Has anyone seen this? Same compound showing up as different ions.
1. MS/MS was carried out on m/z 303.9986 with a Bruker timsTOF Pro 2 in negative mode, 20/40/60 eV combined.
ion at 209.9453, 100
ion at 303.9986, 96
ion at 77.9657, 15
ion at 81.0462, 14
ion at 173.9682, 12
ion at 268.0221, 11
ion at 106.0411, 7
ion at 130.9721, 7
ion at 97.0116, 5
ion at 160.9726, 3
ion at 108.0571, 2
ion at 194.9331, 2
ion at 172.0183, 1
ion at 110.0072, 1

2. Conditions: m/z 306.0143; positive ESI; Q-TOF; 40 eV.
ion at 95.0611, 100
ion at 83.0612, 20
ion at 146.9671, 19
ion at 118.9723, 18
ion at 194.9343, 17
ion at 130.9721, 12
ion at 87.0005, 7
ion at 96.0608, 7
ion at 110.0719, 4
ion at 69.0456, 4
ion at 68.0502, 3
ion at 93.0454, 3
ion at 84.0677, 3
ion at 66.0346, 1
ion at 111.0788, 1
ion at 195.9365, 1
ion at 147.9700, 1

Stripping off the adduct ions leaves 305.0059 from 303.9986 as [M-H]-, 305.0070 from 306.0143 as [M+H]+.
{"formula": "C10H12ClN3O2S2", "fragments": "from the [M-H]- precursor, 268.0221 C10H10N3O2S2-, 209.9453 C5H5ClNO2S2-, 173.9682 C5H4NO2S2-, 81.0462 C4H5N2-, 77.9657 NO2S-", "smiles": "Cc1cc(S(=O)(=O)NCc2c[nH]nc2C)sc1Cl"}
